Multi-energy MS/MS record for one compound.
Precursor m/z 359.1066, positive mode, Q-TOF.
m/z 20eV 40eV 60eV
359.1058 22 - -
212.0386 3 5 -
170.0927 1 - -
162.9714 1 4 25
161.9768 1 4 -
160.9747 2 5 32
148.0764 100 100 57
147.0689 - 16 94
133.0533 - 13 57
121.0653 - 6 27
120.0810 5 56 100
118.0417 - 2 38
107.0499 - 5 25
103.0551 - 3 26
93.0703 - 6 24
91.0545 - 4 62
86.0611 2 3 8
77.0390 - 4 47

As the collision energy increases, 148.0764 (C9H10NO+) gives way to 120.0810 (C8H10N+) as the dominant ion.
Adduct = [M+H]+
Fragments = 162.9714 C7HNO2S+, 148.0764 C9H10NO+, 147.0689 C9H9NO+, 133.0533 C8H7NO+, 121.0653 C8H9O+, 120.0810 C8H10N+, 118.0417 C8H6O+, 107.0499 C7H7O+
Formula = C18H18N2O4S
Smiles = Cc1ccc2c(c1)OCCN2S(=O)(=O)c1ccc2c(c1)C(=O)NCC2
